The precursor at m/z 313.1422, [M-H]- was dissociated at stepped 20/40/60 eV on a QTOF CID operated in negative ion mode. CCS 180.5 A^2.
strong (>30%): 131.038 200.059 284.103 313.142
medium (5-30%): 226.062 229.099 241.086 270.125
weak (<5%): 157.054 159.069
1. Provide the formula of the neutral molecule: C15H18N6O2
2. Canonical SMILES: CCOc1ccc2cc(C(=O)NC(C)c3nnnn3C)[nH]c2c1
